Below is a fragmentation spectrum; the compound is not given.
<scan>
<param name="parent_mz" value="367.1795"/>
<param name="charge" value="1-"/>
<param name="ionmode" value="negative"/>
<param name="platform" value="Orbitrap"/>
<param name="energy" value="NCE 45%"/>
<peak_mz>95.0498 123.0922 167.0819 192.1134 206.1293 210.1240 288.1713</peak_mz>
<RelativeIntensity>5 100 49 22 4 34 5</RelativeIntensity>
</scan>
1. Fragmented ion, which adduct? [M-H]-
2. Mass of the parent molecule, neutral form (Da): 368.1882
3. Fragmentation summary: 288.1713 C16H22N3O2-, 210.1240 C10H16N3O2-, 206.1293 C11H16N3O-, 192.1134 C10H14N3O-, 123.0922 C7H11N2-, 95.0498 C6H7O-
4. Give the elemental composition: C17H28N4O3S
5. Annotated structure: CN=S1(=O)CCC2(CC1)CN(C(=O)c1nc[nH]c1C(C)(C)C)CCO2
